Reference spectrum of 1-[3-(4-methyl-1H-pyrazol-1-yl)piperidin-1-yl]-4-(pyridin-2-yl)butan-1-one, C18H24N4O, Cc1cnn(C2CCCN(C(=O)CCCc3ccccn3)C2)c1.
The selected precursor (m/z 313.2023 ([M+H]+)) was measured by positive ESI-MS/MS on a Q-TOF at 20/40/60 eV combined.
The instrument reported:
84.081 3 C5H10N+
92.050 11 C6H6N+
119.025 4
120.081 75 C8H10N+
148.077 100 C9H10NO+
162.067 4 C8H8N3O+
313.202 3 C18H25N4O+
CCS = 174.9
